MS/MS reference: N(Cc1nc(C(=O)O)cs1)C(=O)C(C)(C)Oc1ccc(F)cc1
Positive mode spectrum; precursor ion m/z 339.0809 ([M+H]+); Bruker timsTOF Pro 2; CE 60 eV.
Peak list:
[
70.065=12;
75.024=15;
83.991=13;
95.029=83;
98.006=12;
109.045=8;
111.986=100;
113.040=34;
123.060=13;
125.040=22;
125.077=8;
138.997=18;
141.012=15;
141.996=46;
153.072=7;
181.044=9
]
Collision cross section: 179.6
